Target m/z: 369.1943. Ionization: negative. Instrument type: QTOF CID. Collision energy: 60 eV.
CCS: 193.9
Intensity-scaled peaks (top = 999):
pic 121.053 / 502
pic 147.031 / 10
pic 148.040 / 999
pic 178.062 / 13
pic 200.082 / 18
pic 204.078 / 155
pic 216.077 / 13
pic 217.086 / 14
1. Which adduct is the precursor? [M-H]-
2. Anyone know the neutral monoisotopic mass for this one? 370.2005
3. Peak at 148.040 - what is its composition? C8H6NO2-
4. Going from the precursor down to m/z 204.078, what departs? C10H15NO
5. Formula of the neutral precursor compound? C20H26N4O3
6. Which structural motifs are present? amide, methoxy, benzene ring, pyrrolidine, pyrazole
7. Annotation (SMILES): O(C)c1ccc(C)cc1NC(=O)C1CCCN1C(=O)c1cn(C)nc1CC
